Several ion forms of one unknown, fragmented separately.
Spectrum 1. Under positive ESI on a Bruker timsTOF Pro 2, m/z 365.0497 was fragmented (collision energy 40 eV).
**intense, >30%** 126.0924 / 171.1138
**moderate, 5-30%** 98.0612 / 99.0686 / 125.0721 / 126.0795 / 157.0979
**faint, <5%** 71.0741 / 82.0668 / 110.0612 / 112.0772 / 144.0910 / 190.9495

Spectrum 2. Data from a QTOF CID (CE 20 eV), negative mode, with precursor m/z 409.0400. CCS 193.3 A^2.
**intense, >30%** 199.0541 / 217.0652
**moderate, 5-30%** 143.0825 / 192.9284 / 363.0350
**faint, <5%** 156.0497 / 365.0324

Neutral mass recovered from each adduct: 364.0424 from 365.0497 as [M+H]+, 364.0418 from 409.0400 as [M+HCOO]-.
formula: C14H18Cl2N2O3S
fragments: from the [M+HCOO]- precursor, 363.0350 C14H17Cl2N2O3S-; 217.0652 C8H13N2O3S-; 199.0541 C8H11N2O2S-; 192.9284 C6H3Cl2OS-; 143.0825 C6H11N2O2-
smiles: NC(=O)C1(O)CCN(CCS(=O)c2cc(Cl)ccc2Cl)CC1
